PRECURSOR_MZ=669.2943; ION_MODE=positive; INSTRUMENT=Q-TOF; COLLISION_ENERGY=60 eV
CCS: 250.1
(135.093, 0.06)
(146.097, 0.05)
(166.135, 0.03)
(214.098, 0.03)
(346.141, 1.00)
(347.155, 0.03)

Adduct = [2M+Na]+
Formula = C20H21NO3
Fragments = 346.141 C20H21NNaO3+; 146.097 C10H12N+
Smiles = Cc1cccc(CC(=O)N2CCC(C(=O)O)(c3ccccc3)C2)c1
